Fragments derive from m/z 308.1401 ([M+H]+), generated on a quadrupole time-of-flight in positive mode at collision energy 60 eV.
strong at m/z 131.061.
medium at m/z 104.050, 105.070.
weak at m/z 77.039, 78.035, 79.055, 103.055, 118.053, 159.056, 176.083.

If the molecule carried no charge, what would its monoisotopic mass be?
307.1321
What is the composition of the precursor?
C18H18N3O2+
Dominant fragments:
131.061 C8H7N2+, 105.070 C8H9+, 104.050 C7H6N+, 77.039 C6H5+
Write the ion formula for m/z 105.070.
C8H9+
Going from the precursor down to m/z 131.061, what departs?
C10H11NO2
Do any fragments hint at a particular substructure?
77.039 = phenyl
Neutral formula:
C18H17N3O2
What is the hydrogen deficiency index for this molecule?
12
What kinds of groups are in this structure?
amide, benzene ring, pyridine
Suggested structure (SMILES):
CC1Oc2ccccc2C1NC(=O)Cc1c[nH]c2ncccc12
